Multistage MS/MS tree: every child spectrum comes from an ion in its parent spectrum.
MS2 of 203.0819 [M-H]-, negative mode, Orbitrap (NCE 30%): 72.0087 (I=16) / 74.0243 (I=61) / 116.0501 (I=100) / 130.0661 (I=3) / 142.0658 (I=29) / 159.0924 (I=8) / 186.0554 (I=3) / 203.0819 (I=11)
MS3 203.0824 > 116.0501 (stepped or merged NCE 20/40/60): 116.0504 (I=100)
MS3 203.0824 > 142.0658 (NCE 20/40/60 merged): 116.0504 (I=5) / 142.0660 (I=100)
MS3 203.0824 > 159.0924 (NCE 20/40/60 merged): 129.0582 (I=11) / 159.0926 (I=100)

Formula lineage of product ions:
C11H11N2O2- -(C3H5NO2)-> C8H6N-
C11H11N2O2- -(CH3NO2)-> C10H8N-
C11H11N2O2- -(CO2)-> C10H11N2-
Which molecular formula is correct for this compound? C11H12N2O2
Any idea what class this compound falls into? Indolyl carboxylic acids and derivatives
Chemical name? tryptophan
Structure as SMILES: NC(Cc1c[nH]c2ccccc12)C(=O)O
